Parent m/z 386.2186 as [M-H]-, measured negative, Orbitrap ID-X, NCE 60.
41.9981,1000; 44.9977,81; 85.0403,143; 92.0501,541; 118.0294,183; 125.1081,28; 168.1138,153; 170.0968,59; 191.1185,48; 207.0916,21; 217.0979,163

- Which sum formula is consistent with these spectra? C20H29N5O3
- Determine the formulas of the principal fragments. 217.0979 C12H13N2O2-; 168.1138 C8H14N3O-; 118.0294 C7H4NO-; 92.0501 C6H6N-; 41.9981 CNO-
- Indicative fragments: 41.9981 = cyanate
- Report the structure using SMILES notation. N1CCN(C2CCN(C(=O)Nc3cccc(C(=O)NC(C)(C)C)c3)CC2)C1=O
